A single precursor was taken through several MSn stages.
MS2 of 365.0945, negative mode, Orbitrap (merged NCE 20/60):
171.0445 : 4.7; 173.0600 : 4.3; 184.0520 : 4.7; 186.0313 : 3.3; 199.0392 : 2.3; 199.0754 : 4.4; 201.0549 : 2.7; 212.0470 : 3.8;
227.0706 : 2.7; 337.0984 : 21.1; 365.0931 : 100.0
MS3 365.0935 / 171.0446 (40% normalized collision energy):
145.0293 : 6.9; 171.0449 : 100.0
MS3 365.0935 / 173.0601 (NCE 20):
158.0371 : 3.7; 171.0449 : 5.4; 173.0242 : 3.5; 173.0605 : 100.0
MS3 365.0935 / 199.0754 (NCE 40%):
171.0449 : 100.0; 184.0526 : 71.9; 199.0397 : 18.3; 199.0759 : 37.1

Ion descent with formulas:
C22H18ClO3-, minus C11H11ClO gives C11H7O2-
C22H18ClO3-, minus C11H9ClO gives C11H9O2-
C22H18ClO3-, minus C9H7ClO gives C13H11O2-
- What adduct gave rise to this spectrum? [M-H]-
- Formula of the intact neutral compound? C22H19ClO3
- Structure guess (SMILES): O=C1C(=O)c2ccccc2C(O)=C1C1CCC(c2ccc(Cl)cc2)CC1
- What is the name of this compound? Atovaquone
